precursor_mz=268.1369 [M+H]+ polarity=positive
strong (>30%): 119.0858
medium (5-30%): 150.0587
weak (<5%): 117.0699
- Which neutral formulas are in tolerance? C12H15F2N5 (+0.3 ppm), C14H21NO2S (+1.2 ppm), C11H22FNO3S (-3.1 ppm); 11 CHNOPSFCl formulas within 10 ppm
- What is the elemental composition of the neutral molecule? C14H21NO2S
- Key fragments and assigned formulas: 150.0587 C5H12NO2S+; 119.0858 C9H11+
- Which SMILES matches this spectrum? Cc1cccc(C(C)N2CCCS(=O)(=O)CC2)c1
- Which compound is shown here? 4-[1-(3-methylphenyl)ethyl]-1lambda6,4-thiazepane-1,1-dione
- Instrument: Bruker timsTOF Pro 2
- Collision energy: 20 eV
- CCS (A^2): 159.6
